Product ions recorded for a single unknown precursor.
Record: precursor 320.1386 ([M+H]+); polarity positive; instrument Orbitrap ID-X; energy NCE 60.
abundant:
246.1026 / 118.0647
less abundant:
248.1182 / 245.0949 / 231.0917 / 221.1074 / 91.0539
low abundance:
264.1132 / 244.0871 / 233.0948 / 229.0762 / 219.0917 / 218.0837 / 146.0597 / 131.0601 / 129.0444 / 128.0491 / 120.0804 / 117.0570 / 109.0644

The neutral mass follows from [M+H]+ as 320.1386 - 1.0073 = 319.1313 Da.
Entry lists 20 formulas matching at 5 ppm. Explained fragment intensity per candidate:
C9H15F2N9O2 -1.1 ppm, 98%
C19H17N3O2 -2.4 ppm, 100%
C12H14FN9O +2.5 ppm, 100%
C10H19FN7O2P -2.7 ppm, 97%
Tie-break: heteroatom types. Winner C19H17N3O2 (-2.4 ppm, RDBE 13); runner-up C12H14FN9O needs more element kinds.
Product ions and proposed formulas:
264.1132 C16H14N3O+, loss of C3H4O
248.1182 C16H14N3+, loss of C3H4O2
246.1026 C16H12N3+, loss of C3H6O2 (methyl acetate or propionic acid)
231.0917 C16H11N2+, loss of C3H7NO2
131.0601 C8H7N2+, loss of C11H11NO2
118.0647 C8H8N+, loss of C11H10N2O2
91.0539 C7H7+, loss of C12H11N3O2; benzyl/tropylium
With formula C19H17N3O2, the structure that explains the spectrum is CCOC(=O)c1nc(N2CCc3ccccc32)c2ccccc2n1.
